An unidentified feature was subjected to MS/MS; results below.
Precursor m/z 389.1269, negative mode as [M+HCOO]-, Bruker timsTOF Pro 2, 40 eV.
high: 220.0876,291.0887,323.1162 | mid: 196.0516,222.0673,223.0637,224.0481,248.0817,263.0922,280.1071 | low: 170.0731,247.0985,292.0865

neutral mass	344.1285
fragments	291.0887 C16H11N4O2-, 248.0817 C15H10N3O-, 222.0673 C13H8N3O-, 220.0876 C14H10N3-, 196.0516 C11H6N3O-
formula	C17H17FN4O3
groups	amide; methoxy; benzene ring; pyrrolidine; pyrimidine; aryl fluoride
smiles	COC1CC(C(N)=O)N(C(=O)c2ccc(-c3cncnc3)cc2F)C1
